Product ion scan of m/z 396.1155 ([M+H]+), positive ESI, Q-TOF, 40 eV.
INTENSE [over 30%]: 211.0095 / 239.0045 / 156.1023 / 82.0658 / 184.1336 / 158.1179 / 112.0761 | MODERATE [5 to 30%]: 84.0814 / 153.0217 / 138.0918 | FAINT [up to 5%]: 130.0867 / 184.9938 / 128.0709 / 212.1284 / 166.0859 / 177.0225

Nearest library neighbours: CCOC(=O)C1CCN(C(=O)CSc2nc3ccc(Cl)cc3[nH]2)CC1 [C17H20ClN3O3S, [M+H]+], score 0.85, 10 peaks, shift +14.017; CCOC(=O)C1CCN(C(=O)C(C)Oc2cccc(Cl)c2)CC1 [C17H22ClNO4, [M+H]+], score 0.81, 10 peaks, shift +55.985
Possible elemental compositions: C13H25ClF3N3OS2 (+0.6 ppm), C19H17F4N3S (+0.7 ppm), C18H22ClN3O3S (+3.0 ppm), C20H10FN9 (+9.9 ppm); 164 CHNOPSFCl formulas within 10 ppm
Which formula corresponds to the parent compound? C18H22ClN3O3S
Neutral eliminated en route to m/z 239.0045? C8H15NO2
Resolved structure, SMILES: CCOC(=O)C1CCN(C(=O)C(C)Sc2nc3ccc(Cl)cc3[nH]2)CC1
